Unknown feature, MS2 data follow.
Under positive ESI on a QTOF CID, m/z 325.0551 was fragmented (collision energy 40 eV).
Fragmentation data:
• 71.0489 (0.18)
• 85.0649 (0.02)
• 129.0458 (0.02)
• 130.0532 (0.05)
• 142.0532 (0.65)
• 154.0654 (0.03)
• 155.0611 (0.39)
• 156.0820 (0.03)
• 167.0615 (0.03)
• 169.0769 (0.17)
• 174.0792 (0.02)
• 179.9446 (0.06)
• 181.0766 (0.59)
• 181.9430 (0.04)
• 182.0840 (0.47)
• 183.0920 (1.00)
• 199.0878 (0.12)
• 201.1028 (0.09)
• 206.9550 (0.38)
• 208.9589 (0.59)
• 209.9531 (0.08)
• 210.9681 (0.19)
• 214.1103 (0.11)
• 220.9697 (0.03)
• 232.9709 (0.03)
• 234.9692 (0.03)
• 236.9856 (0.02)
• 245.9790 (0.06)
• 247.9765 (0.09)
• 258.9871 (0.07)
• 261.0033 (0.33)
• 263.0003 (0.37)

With [M+H]+ as the ion type, we get M = 325.0551 - 1.0073 = 324.0478.
Elemental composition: C14H17BrN2O2, +1.5 ppm, RDBE 7.
Breaking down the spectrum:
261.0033 C12H10BrN2+, loss of C2H8O2
208.9589 C9H6BrO+, loss of C5H12N2O
206.9550 C8H4BrN2+, loss of C6H14O2
183.0920 C12H11N2+, loss of C2H7BrO2
182.0840 C12H10N2+, loss of C2H8BrO2
181.0766 C12H9N2+, loss of C2H9BrO2
155.0611 C10H7N2+, loss of C4H11BrO2
142.0532 C9H6N2+, loss of C5H12BrO2
71.0489 C4H7O+, loss of C10H11BrN2O
Possible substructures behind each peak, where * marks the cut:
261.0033 *CC1CC(*)CN1c1ccc(C#N)cc1Br
206.9550 *CN(*)c1ccc(C#N)cc1Br
Taken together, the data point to COCC1CC(OC)CN1c1ccc(C#N)cc1Br (C14H17BrN2O2).
